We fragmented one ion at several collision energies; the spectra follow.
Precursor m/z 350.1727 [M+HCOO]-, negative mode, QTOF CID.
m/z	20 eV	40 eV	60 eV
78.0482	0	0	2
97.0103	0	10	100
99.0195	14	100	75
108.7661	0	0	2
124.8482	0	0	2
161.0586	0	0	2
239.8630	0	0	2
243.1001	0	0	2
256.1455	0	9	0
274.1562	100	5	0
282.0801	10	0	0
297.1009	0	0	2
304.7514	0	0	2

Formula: C16H23N3O3
Smiles: CC1(c2ccccc2)CCN(C(=O)C(CO)NC(N)=O)CC1
